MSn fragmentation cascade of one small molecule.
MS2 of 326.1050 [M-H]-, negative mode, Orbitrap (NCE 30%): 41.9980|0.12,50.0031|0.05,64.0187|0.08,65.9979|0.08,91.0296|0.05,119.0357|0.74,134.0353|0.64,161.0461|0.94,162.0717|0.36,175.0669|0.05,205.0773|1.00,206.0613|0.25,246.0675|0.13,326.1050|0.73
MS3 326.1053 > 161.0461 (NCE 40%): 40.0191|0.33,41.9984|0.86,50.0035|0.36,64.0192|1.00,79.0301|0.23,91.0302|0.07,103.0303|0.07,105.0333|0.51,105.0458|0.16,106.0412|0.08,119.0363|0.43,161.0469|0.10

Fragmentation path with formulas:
C16H13FN5O2- -(C9H8FNO)-> C7H5N4O-
FORMULA: C16H14FN5O2
NAME: N-[1-(4-FLUOROPHENYL)ETHYL]-2-[5-(PYRAZIN-2-YL)-1,3,4-OXADIAZOL-2-YL]ACETAMIDE
SMILES: CC(NC(=O)Cc1nnc(-c2cnccn2)o1)c1ccc(F)cc1
